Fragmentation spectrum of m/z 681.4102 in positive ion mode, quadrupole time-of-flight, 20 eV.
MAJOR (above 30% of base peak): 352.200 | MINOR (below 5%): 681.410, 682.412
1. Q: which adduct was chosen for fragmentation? [2M+Na]+
2. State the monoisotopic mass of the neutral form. 329.2103
3. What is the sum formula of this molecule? C19H27N3O2
